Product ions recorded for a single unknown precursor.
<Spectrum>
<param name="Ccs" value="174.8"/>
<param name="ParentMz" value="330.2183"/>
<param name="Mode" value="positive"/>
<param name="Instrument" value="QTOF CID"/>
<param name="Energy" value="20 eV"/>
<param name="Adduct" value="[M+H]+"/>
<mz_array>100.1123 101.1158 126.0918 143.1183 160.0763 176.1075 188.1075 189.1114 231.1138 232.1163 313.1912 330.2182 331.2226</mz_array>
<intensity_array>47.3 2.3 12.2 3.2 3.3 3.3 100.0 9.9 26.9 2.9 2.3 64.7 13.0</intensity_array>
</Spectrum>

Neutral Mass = 329.2103
Precursor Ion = C19H28N3O2+
Fragments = 231.1138 C13H15N2O2+, 188.1075 C12H14NO+, 176.1075 C11H14NO+, 160.0763 C10H10NO+, 143.1183 C7H15N2O+, 126.0918 C7H12NO+, 100.1123 C6H14N+
Formula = C19H27N3O2
Rdbe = 8
Groups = urea; benzene ring; indole; pyrrolidine
Smiles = CCOc1cccc2[nH]cc(CCNC(=O)N3CCC(CC)C3)c12
